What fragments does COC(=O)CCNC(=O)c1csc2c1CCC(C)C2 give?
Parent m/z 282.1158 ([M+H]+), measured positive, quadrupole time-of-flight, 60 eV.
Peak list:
m/z 77.0391, 54% | 91.0549, 83% | 97.0116, 68% = C5H5S+ | 111.0271, 40% = C6H7S+ | 115.0551, 88% | 117.0710, 100% | 135.0282, 44% = C8H7S+ | 179.0532, 68% = C10H11OS+
Ion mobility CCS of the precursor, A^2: 165.1
